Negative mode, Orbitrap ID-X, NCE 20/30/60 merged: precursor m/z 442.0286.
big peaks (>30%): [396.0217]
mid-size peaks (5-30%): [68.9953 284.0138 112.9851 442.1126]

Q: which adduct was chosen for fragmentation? [M+HCOO]-. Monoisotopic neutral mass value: 397.0304. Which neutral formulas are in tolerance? C16H10ClF6NO2 (-0.1 ppm), C16H13ClFN3O4S (+1.2 ppm), C12H18Cl2N5O2PS (+2.0 ppm), C12H11F4N5O2S2 (+3.4 ppm); 102 CHNOPSFCl formulas within 5 ppm. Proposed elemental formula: C16H10ClF6NO2. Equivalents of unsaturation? 9. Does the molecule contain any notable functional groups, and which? amide, alcohol, benzene ring, trifluoromethyl, aryl chloride. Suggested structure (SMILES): O=C(Nc1ccc(C(O)(C(F)(F)F)C(F)(F)F)cc1)c1ccccc1Cl.
